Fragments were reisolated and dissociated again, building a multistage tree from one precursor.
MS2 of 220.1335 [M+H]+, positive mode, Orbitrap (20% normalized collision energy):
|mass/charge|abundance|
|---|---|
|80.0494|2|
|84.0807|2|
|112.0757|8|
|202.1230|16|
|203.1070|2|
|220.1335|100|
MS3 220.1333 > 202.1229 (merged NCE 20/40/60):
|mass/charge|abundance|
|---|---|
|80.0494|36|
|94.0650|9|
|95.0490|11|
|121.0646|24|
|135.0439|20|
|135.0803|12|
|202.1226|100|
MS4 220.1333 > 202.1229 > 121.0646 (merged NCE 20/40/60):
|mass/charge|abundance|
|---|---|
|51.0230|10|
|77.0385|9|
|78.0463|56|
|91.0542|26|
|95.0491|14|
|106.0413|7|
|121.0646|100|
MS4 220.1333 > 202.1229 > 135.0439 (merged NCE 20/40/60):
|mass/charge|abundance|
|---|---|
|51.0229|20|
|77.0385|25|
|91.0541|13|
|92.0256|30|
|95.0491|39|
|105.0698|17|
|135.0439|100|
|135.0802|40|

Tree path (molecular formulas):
C13H18NO2+ -(H2O)-> C13H16NO+ -(C5H7N)-> C8H9O+
formula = C13H17NO2
smiles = C1(C(=O)c2ccc(OC)cc2)CCNCC1
